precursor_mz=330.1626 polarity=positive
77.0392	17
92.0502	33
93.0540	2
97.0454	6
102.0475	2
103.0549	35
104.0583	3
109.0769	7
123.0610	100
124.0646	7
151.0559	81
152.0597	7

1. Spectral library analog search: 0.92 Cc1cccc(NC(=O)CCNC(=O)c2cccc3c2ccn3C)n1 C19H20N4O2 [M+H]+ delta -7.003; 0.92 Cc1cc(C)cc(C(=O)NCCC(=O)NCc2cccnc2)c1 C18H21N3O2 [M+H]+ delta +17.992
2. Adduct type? [M+H]+
3. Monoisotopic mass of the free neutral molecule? 329.1540
4. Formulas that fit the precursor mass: C19H24NO2P (+2.6 ppm), C10H22ClF2N7O (+3.3 ppm), C10H25ClFN7S (-3.5 ppm), C18H20FN3O2 (+4.2 ppm), C13H20F5N3O (+8.1 ppm); 40 CHNOPSFCl formulas within 10 ppm
5. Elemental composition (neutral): C18H20FN3O2
6. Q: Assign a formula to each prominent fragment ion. 151.0559 C9H8FO+; 123.0610 C8H8F+
7. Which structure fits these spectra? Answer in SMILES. Cc1cc(C(=O)NCCC(=O)NCc2ccccn2)cc(C)c1F
8. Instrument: Bruker timsTOF Pro 2
9. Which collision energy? 60 eV
